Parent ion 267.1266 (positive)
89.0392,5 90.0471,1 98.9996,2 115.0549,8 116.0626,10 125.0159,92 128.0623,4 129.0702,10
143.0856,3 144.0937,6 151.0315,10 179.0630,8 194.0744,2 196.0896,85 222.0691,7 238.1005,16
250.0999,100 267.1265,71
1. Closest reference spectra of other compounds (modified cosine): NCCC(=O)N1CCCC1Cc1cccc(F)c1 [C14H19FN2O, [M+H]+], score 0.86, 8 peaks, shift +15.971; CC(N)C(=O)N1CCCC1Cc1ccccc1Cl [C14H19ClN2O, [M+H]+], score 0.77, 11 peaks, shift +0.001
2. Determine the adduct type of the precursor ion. [M+H]+
3. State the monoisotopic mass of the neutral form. 266.1186
4. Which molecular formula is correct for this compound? C14H19ClN2O
5. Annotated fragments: 250.0999 C14H17ClNO+; 238.1005 C13H17ClNO+; 196.0896 C11H15ClN+; 151.0315 C9H8Cl+; 129.0702 C10H9+; 125.0159 C7H6Cl+; 116.0626 C9H8+; 115.0549 C9H7+
6. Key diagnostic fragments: 125.0159 = chlorobenzyl
7. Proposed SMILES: NCCC(=O)N1CCCC1Cc1ccccc1Cl
8. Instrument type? Bruker timsTOF Pro 2
9. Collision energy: 20/40/60 eV combined
10. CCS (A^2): 232.2
